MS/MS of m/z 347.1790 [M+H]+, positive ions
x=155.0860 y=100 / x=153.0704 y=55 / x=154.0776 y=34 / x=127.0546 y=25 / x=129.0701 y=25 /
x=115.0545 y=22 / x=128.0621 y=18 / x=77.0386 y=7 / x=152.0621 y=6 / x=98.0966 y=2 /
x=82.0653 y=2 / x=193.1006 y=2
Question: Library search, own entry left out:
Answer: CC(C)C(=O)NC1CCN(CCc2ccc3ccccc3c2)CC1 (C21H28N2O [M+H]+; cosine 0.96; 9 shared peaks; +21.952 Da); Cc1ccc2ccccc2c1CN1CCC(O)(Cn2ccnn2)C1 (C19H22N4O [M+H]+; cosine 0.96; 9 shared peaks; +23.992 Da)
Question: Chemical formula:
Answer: C19H26N2O2S
Question: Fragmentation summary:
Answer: 155.0860 C12H11+, 154.0776 C12H10+, 153.0704 C12H9+, 152.0621 C12H8+, 129.0701 C10H9+, 128.0621 C10H8+, 127.0546 C10H7+, 77.0386 C6H5+
Question: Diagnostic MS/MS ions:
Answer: 77.0386 = phenyl
Question: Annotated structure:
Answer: CC(c1ccc2ccccc2c1)N1CCCC(CNS(C)(=O)=O)C1
Question: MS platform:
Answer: Bruker timsTOF Pro 2
Question: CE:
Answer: 60 eV
Question: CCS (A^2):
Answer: 183.6
